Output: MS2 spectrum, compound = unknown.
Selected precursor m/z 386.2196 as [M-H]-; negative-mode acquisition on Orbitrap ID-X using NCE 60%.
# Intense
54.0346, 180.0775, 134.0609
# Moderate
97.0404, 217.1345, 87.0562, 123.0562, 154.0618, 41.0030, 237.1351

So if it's [M-H]-, the molecule itself is 386.2196 + 1.0073 = 387.2269 Da.
Accurate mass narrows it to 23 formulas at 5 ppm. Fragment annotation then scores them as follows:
C20H29N5O3 -0.4 ppm, 100%
C15H30ClN9O +1.8 ppm, 100%
C14H30N9O2P +2.2 ppm, 100%
C17H30FN5O4 -3.4 ppm, 100%
C18H34N3O4P -4.7 ppm, 97%
Equal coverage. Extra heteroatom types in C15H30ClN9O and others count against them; C20H29N5O3 stands (-0.4 ppm, RDBE 9).
Top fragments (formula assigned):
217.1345 C13H17N2O-, loss of C7H11N3O2
180.0775 C8H10N3O2-, loss of C12H18N2O
154.0618 C6H8N3O2-, loss of C14H20N2O
134.0609 C8H8NO-, loss of C12H20N4O2
123.0562 C6H7N2O-, loss of C14H21N3O2
97.0404 C4H5N2O-, loss of C16H23N3O2
54.0346 C3H4N-, loss of C17H24N4O3
Structural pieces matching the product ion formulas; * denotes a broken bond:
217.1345 *CCN1CCN(c2ccccc2OC)CC1
180.0775 *CCNc1cc(=O)n(C)c(=O)n1C
154.0618 *Nc1cc(=O)n(C)c(=O)n1C
54.0346 *CCCN*
Compound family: Diazinanes / Piperazines
Final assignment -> urapidil, C20H29N5O3, COc1ccccc1N1CCN(CCCNc2cc(=O)n(C)c(=O)n2C)CC1
